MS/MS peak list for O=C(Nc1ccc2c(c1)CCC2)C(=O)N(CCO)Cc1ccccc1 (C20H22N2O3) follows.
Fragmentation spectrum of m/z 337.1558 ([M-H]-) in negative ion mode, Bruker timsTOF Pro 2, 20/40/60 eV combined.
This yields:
over 30%: 132.0817	337.1567
5 to 30%: 130.0660	150.0923	158.0607	204.0670	309.1625
up to 5%: 146.0607
Collision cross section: 191.9
